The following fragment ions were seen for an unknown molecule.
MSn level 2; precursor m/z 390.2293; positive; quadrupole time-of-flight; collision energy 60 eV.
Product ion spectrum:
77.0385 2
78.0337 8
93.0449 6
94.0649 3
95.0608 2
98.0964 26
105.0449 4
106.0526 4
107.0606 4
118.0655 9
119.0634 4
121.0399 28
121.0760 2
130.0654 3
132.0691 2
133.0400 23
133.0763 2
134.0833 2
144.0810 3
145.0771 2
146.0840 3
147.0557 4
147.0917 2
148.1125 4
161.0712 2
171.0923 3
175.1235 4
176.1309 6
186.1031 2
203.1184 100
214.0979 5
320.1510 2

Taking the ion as [M+H]+, the neutral mass is 390.2293 - 1.0073 = 389.2220 Da.
Formula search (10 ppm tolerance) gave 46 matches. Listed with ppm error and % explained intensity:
C23H27N5O +1.2 ppm, 97%
C20H28FN5O2 -1.7 ppm, 97%
C21H32N3O2P -3.1 ppm, 97%
Parsimony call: C23H27N5O (+1.2 ppm, RDBE 13) beats C20H28FN5O2, which covers the fragments equally but needs more heteroatom kinds.
Proposed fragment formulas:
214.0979 C12H12N3O+, loss of C11H16N2
203.1184 C12H15N2O+, loss of C11H13N3
176.1309 C11H16N2+, loss of C12H12N3O
133.0400 C7H5N2O+, loss of C16H23N3
121.0399 C6H5N2O+, loss of C17H23N3
118.0655 C8H8N+, loss of C15H20N4O
98.0964 C6H12N+, loss of C17H16N4O
93.0449 C5H5N2+, loss of C18H23N3O
78.0337 C5H4N+, loss of C18H24N4O
Give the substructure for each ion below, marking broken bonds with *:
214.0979 *C(=O)Nc1c(C)nn(-c2ccccc2)c1C
203.1184 *C(=O)c1ccc(N2CCCCCC2)nc1
176.1309 *c1ccc(N2CCCCCC2)nc1
121.0399 *NC(=O)c1ccc(*)nc1
Best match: Cc1nn(-c2ccccc2)c(C)c1NC(=O)c1ccc(N2CCCCCC2)nc1 [C23H27N5O]
